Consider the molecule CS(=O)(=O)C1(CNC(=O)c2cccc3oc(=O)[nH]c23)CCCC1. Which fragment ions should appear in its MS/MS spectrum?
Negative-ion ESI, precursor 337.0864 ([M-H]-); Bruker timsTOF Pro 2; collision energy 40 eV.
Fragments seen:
mz,intensity,formula
78.985,9,CH3O2S-
90.034,5,C6H4N-
134.024,23,C7H4NO2-
257.094,100,C14H13N2O3-
Ion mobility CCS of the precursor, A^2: 173.5
